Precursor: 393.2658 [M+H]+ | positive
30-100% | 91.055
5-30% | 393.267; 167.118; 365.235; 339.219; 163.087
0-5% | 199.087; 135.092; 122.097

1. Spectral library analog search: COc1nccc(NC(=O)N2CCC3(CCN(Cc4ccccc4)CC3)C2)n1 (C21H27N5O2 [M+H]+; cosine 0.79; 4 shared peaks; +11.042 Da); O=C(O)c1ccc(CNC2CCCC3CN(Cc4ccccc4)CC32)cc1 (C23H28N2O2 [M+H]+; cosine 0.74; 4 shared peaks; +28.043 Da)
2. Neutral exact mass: 392.2576
3. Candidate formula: C24H32N4O
4. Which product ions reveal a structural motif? 91.055 = benzyl/tropylium
5. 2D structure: Cn1ncc(C2CCC2)c1C(=O)N1CCC2(CCN(Cc3ccccc3)CC2)C1
6. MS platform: Bruker timsTOF Pro 2
7. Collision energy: 40 eV
8. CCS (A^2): 204.8
